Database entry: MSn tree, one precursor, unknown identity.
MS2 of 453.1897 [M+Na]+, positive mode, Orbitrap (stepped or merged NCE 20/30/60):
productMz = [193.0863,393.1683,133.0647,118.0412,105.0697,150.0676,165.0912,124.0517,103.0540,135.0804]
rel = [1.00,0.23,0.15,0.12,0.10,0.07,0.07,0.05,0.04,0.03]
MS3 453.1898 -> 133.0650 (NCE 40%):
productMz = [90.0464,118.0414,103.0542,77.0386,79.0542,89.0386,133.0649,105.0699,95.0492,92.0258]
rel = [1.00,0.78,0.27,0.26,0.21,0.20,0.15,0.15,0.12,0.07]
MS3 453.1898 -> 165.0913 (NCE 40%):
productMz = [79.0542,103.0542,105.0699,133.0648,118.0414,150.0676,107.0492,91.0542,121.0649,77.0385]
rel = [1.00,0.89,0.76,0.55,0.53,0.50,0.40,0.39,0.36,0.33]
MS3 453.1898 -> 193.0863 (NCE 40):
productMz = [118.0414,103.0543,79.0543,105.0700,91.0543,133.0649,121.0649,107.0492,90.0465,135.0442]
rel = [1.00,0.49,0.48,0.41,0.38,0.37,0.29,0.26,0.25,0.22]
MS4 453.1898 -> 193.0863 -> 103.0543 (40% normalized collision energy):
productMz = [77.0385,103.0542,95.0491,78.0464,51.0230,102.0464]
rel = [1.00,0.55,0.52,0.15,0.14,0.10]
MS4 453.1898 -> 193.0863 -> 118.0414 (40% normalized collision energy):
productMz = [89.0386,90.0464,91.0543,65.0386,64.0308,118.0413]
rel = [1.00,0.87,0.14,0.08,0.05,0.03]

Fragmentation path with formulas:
C24H30NaO7+ -(C15H21NaO6)-> C9H9O+
C24H30NaO7+ -(C14H17NaO5)-> C10H13O2+
C24H30NaO7+ -(C13H17NaO4)-> C11H13O3+ -(C3H6O3)-> C8H7+
C24H30NaO7+ -(C13H17NaO4)-> C11H13O3+ -(C3H7O2)-> C8H6O+
formula: C24H30O7
name: Maceneolignan H
smiles: C(=C)Cc1cc(OC)c(OC(C)C(OC(C)=O)c2ccc(OC)c(OC)c2)c(OC)c1
reported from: Myristica fragrans
